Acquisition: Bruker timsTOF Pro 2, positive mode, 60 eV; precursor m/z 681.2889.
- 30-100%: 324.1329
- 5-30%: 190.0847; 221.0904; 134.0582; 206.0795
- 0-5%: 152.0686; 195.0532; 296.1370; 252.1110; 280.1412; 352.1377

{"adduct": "[2M+Na]+", "formula": "C16H19N5O3", "smiles": "CC(C(=O)N1CCC(C)(C(=O)O)C1)n1nnc(-c2ccccc2)n1", "name": "3-methyl-1-[2-(5-phenyl-2H-1,2,3,4-tetrazol-2-yl)propanoyl]pyrrolidine-3-carboxylic acid"}
